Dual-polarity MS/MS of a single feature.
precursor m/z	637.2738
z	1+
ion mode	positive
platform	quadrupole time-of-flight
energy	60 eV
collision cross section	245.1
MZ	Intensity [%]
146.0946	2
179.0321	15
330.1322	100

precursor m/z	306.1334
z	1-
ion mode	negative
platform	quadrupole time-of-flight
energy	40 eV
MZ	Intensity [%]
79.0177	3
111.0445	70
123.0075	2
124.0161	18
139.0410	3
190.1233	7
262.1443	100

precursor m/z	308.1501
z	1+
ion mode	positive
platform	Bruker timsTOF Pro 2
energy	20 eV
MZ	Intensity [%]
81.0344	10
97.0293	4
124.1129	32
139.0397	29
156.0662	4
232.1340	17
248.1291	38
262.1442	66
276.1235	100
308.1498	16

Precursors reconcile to 307.1423 from 637.2738 as [2M+Na]+, 307.1407 from 306.1334 as [M-H]-, 307.1428 from 308.1501 as [M+H]+.
What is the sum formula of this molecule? C16H21NO5. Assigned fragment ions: from the [M+H]+ precursor, 276.1235 C15H18NO4+; 262.1442 C15H20NO3+; 248.1291 C14H18NO3+; 139.0397 C7H7O3+; 124.1129 C8H14N+. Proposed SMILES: COCc1ccc(C(=O)N2C(C(=O)O)CC3CCCCC32)o1.
